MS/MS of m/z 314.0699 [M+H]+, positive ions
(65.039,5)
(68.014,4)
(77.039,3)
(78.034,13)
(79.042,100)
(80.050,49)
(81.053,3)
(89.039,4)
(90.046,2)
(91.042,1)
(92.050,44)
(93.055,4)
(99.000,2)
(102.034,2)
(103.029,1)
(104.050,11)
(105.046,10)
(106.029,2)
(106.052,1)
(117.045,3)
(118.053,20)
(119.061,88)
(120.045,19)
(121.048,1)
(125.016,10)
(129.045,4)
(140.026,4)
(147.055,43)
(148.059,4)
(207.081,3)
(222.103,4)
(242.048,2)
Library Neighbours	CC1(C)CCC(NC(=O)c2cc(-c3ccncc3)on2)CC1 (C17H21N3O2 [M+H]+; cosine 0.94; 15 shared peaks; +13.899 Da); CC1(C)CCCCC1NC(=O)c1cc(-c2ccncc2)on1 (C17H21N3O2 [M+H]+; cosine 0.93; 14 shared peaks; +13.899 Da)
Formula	C16H12ClN3O2
Precursor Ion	C16H13ClN3O2+
Smiles	Cc1ccc(Cl)cc1NC(=O)c1cc(-c2ccncc2)on1
Instrument	Bruker timsTOF Pro 2
Collision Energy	60 eV
Ccs	187.2
